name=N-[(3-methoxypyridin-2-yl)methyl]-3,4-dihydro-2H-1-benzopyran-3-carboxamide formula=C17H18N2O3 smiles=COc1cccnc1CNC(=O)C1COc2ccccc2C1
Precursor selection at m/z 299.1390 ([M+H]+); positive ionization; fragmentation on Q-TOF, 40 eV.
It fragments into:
Small peaks (<5%) | 65.0390 [C5H5+], 77.0385 [C6H5+], 79.0542 [C6H7+], 103.0540 [C8H7+]
Mid-size peaks (5-30%) | 139.0877 [C7H11N2O+]
Big peaks (>30%) | 92.0497 [C6H6N+], 105.0703 [C8H9+], 122.0606 [C7H8NO+], 133.0653 [C9H9O+]
Collision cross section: 165.3
